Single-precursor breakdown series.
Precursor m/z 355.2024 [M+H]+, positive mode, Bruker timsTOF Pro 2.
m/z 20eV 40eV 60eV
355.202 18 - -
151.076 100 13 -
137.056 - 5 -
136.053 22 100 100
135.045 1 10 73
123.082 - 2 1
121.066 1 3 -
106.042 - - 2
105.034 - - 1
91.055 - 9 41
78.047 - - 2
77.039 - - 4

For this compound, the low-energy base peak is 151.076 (C9H11O2+) and the high-energy base peak is 136.053 (C8H8O2+).
Q: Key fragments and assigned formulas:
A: 151.076 C9H11O2+; 136.053 C8H8O2+; 135.045 C8H7O2+; 91.055 C7H7+
Q: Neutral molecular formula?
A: C21H26N2O3
Q: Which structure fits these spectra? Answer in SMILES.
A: COc1cccc(CNC2CCN(C(=O)Cc3ccccc3)C2)c1OC
